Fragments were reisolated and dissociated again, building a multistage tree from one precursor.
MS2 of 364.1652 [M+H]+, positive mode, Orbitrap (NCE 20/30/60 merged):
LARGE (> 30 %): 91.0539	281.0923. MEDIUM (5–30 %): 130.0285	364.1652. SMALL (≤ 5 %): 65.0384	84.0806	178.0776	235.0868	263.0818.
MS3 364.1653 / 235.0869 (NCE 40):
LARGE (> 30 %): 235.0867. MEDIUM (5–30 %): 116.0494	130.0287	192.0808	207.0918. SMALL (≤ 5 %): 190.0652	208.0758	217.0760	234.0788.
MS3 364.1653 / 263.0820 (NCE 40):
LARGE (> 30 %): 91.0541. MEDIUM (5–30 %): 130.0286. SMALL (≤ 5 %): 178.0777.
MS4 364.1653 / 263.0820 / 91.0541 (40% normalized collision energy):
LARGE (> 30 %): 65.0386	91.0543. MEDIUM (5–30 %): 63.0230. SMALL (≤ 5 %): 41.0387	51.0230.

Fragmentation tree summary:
C21H22N3O3+, minus C6H11NO2 gives C15H11N2O+
C21H22N3O3+, minus C5H11NO gives C16H11N2O2+, minus C9H4N2O2 gives C7H7+
1. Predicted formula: C21H21N3O3
2. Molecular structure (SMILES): CN(C(=O)c1nn(Cc2ccccc2)c(=O)c2ccccc12)C1CCOC1
